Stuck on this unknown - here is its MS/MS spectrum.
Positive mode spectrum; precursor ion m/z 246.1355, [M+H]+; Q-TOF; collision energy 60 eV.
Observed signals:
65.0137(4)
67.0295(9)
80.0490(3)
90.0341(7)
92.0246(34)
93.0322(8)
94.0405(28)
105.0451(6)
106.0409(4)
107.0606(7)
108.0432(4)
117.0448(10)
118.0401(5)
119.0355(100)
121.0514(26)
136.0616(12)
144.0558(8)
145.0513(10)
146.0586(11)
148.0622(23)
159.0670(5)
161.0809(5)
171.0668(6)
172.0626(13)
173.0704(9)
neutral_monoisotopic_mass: 245.1277
Parent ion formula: C12H16N5O+
Major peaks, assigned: 172.0626 C8H6N5+, 171.0668 C9H7N4+, 159.0670 C8H7N4+, 148.0622 C6H6N5+, 145.0513 C7H5N4+, 136.0616 C5H6N5+, 121.0514 C5H5N4+, 119.0355 C5H3N4+
Which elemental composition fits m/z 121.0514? C5H5N4+
If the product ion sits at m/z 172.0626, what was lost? C4H10O
Do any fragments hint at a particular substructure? 136.0616 = protonated adenine
Determine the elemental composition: C12H15N5O
In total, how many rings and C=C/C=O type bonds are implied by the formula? 8
Detected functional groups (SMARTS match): aniline nitrogen; imidazole; pyrimidine
2D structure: CCn1cnc2c(NC3C4COCC43)ncnc21
